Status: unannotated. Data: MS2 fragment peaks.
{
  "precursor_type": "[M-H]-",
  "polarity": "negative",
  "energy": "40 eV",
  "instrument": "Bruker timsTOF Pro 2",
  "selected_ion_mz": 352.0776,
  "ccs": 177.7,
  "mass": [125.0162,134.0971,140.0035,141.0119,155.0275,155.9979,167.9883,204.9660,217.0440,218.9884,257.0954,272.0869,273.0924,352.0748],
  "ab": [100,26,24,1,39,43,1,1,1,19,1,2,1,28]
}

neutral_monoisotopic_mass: 353.0852. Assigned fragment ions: 155.0275 C8H8ClO-; 134.0971 C9H12N-; 125.0162 C7H6Cl-. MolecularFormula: C17H20ClNO3S. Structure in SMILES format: CCc1cccc(C)c1NS(=O)(=O)c1cc(Cl)c(C)cc1OC. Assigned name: 5-chloro-N-(2-ethyl-6-methylphenyl)-2-methoxy-4-methylbenzene-1-sulfonamide.
